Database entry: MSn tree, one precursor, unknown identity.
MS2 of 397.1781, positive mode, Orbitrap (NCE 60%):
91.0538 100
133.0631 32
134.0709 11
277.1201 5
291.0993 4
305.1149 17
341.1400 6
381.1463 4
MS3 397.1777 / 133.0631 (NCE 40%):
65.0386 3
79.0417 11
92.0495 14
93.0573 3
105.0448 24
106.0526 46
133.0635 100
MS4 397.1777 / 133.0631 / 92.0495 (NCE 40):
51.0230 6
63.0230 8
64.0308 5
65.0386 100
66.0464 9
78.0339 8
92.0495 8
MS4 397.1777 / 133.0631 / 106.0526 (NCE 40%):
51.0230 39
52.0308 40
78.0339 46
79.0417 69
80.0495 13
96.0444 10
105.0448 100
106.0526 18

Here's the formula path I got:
C23H21N6O+, minus C16H14N3O gives C7H7N3+, minus CHN2 gives C6H6N+
C23H21N6O+, minus C16H14N3O gives C7H7N3+, minus CHN gives C6H6N2+
ADDUCT	[M+H]+
FORMULA	C23H20N6O
CLASS	Diazanaphthalenes / Benzodiazines
SMILES	COc1cccc2c(NCc3ccccc3)nc(-n3c(N)nc4ccccc43)nc12
